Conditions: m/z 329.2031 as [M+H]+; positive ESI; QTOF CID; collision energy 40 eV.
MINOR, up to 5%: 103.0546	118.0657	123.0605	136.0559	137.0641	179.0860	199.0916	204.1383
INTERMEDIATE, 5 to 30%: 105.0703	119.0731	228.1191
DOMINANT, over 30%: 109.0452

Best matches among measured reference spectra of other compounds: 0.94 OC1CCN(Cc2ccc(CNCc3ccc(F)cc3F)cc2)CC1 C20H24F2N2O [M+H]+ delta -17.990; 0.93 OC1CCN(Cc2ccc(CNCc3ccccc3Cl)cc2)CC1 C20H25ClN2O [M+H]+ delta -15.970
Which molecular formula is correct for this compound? C20H25FN2O
Proposed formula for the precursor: C20H26FN2O+
Do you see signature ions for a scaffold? 109.0452 = fluorobenzyl
Structure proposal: OC1CCN(Cc2ccc(CNCc3ccccc3F)cc2)CC1
